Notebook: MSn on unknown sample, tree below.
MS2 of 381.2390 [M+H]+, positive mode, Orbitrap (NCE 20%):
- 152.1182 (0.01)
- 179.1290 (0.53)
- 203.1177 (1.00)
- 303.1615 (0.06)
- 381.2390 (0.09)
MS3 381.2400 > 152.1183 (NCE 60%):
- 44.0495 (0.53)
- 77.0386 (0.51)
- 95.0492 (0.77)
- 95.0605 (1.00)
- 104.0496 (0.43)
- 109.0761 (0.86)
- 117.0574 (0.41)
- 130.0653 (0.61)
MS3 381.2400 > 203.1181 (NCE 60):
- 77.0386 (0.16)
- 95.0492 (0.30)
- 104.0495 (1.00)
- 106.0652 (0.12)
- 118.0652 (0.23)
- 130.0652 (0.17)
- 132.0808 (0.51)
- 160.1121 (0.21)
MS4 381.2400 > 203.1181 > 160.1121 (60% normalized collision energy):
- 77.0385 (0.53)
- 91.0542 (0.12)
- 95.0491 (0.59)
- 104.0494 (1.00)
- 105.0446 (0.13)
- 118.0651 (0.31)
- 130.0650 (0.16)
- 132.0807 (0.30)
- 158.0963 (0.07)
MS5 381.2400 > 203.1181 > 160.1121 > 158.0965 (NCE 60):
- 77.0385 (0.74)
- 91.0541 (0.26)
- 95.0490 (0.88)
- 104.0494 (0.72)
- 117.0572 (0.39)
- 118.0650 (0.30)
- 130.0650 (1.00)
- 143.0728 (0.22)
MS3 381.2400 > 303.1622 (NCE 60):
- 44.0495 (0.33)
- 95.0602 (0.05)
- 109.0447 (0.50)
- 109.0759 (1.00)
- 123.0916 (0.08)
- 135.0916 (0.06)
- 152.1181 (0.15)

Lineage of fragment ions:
C21H29N6O+ -(C13H15N3O)-> C8H14N3+
C21H29N6O+ -(C9H14N4)-> C12H15N2O+ -(CHNO)-> C11H14N+ -(H2)-> C11H12N+
What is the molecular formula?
C21H28N6O
Structure, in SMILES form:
Cc1nccc(N2CCN(C(=O)NC3CCCN(c4ccccc4)C3)CC2)n1
